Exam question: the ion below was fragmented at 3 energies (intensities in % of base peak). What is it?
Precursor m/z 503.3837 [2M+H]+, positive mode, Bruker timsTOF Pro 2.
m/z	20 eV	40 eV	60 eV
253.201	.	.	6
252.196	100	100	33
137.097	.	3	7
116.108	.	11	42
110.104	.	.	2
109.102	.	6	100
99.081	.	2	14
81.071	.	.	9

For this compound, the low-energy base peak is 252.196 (C15H26NO2+) and the high-energy base peak is 109.102 (C8H13+).
FORMULA: C15H25NO2
SMILES: O=C(NC1CCCOCC1)C1CC2CCC1CC2
